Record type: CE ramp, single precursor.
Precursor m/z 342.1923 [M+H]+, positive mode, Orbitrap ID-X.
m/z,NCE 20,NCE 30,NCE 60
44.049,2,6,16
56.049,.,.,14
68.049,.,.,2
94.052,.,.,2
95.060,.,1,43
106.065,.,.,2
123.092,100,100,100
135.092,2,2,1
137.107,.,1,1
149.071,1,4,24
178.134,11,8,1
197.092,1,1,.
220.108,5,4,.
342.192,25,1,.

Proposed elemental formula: C18H23N5O2
SMILES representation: CCn1cnc2c1CCN(C(C)C(=O)Nc1ccc(C(N)=O)cc1)C2
